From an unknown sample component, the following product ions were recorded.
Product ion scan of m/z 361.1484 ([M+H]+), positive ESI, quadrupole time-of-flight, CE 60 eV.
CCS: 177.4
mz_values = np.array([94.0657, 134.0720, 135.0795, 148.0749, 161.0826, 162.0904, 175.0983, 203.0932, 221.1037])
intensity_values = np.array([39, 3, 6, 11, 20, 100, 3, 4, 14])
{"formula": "C18H18F2N4O2", "smiles": "Cc1nc2ncnn2c(C)c1CCC(=O)OC(C)c1c(F)cccc1F"}
